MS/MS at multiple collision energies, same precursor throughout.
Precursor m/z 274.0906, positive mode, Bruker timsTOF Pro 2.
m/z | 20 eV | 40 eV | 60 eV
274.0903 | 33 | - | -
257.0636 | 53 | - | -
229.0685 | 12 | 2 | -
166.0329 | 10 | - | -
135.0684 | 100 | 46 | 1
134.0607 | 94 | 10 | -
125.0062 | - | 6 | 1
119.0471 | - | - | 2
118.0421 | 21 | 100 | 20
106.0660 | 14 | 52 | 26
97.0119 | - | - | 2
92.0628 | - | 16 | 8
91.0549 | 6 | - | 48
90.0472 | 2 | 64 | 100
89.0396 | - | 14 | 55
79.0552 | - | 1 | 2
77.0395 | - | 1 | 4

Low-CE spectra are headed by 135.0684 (C8H9NO+); high-CE spectra are headed by 90.0472 (C7H6+).
1. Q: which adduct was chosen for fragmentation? [M+H]+
2. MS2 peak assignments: 257.0636 C15H13O2S+, 229.0685 C14H13OS+, 166.0329 C8H8NOS+, 135.0684 C8H9NO+, 134.0607 C8H8NO+, 118.0421 C8H6O+, 106.0660 C7H8N+, 92.0628 C7H8+
3. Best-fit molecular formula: C15H15NO2S
4. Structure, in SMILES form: O=C(N)c1ccc(CSc2ccc(OC)cc2)cc1
